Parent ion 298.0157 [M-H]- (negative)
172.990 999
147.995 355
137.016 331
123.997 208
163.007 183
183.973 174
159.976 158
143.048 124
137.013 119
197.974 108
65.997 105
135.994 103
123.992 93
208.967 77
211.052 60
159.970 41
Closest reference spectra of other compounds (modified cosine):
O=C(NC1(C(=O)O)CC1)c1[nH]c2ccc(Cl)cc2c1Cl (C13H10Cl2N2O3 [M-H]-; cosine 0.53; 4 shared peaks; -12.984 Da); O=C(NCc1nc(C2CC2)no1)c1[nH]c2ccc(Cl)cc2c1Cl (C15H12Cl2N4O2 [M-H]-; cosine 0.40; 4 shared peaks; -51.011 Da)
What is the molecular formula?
C12H11Cl2N3O2
Which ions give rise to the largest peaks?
211.052 C12H7N2O2-, 208.967 C9H3Cl2N2-, 172.990 C9H2ClN2-
Enter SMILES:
CC(O)C(=O)Nc1cnn(-c2ccc(Cl)cc2Cl)c1
Instrument:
Bruker timsTOF Pro 2
CE:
60 eV
Collision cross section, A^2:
167.4
